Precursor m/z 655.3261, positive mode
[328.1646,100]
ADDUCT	[2M+H]+
FORMULA	C18H21N3O3
FRAGMENTS	328.1646 C18H22N3O3+
INSTRUMENT	Bruker timsTOF Pro 2
COLLISION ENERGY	20 eV
CCS	259.1
